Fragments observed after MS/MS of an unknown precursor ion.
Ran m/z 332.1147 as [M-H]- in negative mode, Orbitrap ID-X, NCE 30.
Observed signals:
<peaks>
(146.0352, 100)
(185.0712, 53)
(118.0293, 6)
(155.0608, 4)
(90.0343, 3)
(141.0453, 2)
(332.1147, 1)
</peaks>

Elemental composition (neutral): C18H15N5O2
What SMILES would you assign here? O=C(NCCn1nnc2ccccc2c1=O)c1c[nH]c2ccccc12
